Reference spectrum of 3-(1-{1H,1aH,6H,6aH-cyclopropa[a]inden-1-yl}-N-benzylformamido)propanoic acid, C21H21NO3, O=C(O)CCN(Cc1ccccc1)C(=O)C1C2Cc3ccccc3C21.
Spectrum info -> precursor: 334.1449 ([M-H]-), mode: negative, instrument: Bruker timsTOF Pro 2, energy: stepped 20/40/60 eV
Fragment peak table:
129.070 (6, C10H9-), 157.065 (6, C11H9O-), 178.087 (6, C10H12NO2-), 262.124 (100, C18H16NO-), 334.146 (21, C21H20NO3-)
